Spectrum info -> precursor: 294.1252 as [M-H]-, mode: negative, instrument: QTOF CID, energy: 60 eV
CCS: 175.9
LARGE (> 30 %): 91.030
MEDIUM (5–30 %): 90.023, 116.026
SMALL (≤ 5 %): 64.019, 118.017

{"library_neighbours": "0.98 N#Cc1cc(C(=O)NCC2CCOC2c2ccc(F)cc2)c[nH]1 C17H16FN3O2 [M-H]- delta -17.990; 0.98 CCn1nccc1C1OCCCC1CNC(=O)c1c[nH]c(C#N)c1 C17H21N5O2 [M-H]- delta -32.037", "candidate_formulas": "C17H17N3O2 (+1.4 ppm), C14H18FN3O3 (-2.5 ppm), C14H21ClF3N (+3.4 ppm); 23 CHNOPSFCl formulas within 10 ppm", "formula": "C17H17N3O2", "fragments": "118.017 C6H2N2O-, 116.026 C6H2N3-, 91.030 C5H3N2-, 90.023 C5H2N2-", "smiles": "N#Cc1cc(C(=O)NCC2CCOC2c2ccccc2)c[nH]1"}
